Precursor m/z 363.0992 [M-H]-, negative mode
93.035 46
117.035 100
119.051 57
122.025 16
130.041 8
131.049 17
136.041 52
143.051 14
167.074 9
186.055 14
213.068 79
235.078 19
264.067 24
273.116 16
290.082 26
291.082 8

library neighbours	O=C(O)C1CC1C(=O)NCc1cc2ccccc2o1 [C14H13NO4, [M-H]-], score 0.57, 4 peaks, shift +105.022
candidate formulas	C20H22ClFOS (+0.2 ppm), C20H16N2O5 (+1.5 ppm), C16H23F2O3PS (-2.4 ppm), C16H20F3O4P (+3.7 ppm), C10H22F2N4O4S2 (+3.9 ppm); 132 CHNOPSFCl formulas within 10 ppm
formula	C20H16N2O5
fragments	290.082 C18H12NO3-; 273.116 C19H15NO-; 186.055 C11H8NO2-; 136.041 C7H6NO2-; 131.049 C9H7O-; 122.025 C6H4NO2-; 119.051 C8H7O-; 117.035 C8H5O-
smiles	O=C(c1cc(=O)c2ccccc2o1)N(Cc1ccc([N+](=O)[O-])cc1)C1CC1
instrument	Bruker timsTOF Pro 2
collision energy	40 eV
ccs	190.6
